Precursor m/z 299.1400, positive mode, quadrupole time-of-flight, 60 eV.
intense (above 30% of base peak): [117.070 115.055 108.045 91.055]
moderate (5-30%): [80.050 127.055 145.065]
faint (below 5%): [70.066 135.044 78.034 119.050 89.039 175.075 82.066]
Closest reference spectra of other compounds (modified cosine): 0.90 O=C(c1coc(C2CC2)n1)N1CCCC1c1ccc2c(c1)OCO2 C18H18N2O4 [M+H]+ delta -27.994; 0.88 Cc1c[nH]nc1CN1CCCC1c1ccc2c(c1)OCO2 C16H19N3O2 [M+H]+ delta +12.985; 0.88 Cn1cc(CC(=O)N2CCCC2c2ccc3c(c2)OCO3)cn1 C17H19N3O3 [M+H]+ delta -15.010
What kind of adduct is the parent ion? [M+H]+
So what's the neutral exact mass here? 298.1317
Molecular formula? C17H18N2O3
Major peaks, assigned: 117.070 C9H9+, 115.055 C9H7+, 108.045 C6H6NO+
Which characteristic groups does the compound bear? amide; benzene ring; pyrrolidine
Q: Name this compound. 2-[2-(1,3-dioxaindan-5-yl)pyrrolidine-1-carbonyl]-3-methyl-1H-pyrrole
Structural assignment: Cc1cc[nH]c1C(=O)N1CCCC1c1ccc2c(c1)OCO2
